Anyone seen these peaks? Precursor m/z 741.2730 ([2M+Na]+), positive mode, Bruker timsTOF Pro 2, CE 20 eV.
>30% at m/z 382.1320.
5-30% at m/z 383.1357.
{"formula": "C17H21N5O2S"}
